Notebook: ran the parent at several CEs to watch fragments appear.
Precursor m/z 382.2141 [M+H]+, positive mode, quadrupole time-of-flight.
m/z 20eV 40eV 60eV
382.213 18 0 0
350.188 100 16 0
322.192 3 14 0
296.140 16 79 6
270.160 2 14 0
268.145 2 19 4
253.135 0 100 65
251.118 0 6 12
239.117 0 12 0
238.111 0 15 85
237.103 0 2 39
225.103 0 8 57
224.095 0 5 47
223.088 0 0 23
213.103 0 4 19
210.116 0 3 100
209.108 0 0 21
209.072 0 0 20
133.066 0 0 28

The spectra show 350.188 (C21H24N3O2+) as the strongest signal at low energy, with 210.116 (C14H14N2+) taking its place at high energy.
Assigned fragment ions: 350.188 C21H24N3O2+; 322.192 C20H24N3O+; 296.140 C17H18N3O2+; 270.160 C16H20N3O+; 268.145 C16H18N3O+; 253.135 C16H17N2O+; 251.118 C16H15N2O+; 239.117 C15H15N2O+
What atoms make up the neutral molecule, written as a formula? C22H27N3O3
Enter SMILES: COc1ccc(-c2ccnc(C3CCN(C(=O)C(OC)C4CC4)CC3)n2)cc1
